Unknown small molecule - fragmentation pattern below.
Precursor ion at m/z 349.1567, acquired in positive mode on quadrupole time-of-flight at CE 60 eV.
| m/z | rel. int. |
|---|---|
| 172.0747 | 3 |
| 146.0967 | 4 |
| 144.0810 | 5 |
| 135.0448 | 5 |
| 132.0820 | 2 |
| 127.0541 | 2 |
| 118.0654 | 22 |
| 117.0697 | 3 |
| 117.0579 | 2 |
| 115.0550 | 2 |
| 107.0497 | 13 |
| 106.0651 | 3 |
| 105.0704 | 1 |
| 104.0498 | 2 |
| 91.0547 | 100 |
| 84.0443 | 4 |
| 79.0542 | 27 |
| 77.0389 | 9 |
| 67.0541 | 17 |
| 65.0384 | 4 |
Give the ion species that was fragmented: [M+H]+. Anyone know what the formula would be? C18H21FN2O4. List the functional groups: carboxylic acid, amide, lactam, benzene ring. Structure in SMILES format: O=C(O)C(c1ccccc1)N1CCC(NC(=O)C2(CF)CCC2)C1=O.
